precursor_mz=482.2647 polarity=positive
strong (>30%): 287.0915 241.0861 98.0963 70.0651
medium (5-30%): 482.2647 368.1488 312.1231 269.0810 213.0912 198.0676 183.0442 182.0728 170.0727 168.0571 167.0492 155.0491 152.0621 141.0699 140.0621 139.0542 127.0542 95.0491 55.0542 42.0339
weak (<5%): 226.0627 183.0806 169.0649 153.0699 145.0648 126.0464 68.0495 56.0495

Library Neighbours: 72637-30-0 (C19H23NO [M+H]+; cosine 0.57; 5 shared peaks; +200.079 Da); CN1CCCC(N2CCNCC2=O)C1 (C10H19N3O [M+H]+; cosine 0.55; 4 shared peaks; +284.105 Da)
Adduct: [M+H]+
Formula: C27H35N3O5
Precursor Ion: C27H36N3O5+
Fragments: 241.0861 C15H13O3+, 198.0676 C13H10O2+, 183.0442 C12H7O2+, 98.0963 C6H12N+, 70.0651 C4H8N+
Smiles: CCC(=O)N1CCOc2c(cc(-c3cc(OC)cc(OC)c3)cc2C(=O)NC2CCCN(C)C2)C1
Instrument: Orbitrap ID-X, MSn scans merged into one pseudo-MS2
Collision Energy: stepped or merged NCE 20/40/45/60
